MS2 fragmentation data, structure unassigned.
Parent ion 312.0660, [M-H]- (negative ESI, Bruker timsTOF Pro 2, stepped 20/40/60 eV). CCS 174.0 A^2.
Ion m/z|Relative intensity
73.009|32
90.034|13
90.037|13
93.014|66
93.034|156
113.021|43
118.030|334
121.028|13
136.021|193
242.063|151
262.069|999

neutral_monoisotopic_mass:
313.0726
State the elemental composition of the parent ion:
C15H10F4NO2-
Molecular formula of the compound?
C15H11F4NO2
Note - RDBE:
9
Elucidated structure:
c1ccc(C(=O)NCc2ccc(F)cc2F)c(OC(F)F)c1
